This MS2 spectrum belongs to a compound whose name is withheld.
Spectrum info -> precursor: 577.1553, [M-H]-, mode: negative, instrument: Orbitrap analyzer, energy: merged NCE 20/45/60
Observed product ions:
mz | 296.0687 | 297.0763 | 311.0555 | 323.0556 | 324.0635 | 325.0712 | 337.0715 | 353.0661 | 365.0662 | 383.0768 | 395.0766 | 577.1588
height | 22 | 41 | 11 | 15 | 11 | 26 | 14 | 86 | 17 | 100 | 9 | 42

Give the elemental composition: C27H30O14
Q: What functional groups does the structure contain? phenol; alcohol; benzene ring
Structure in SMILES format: CC1OC(c2c(O)c(C3OC(CO)C(O)C(O)C3O)c3oc(-c4ccc(O)cc4)cc(=O)c3c2O)C(O)C(O)C1O
Molecule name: Isoviolanthin
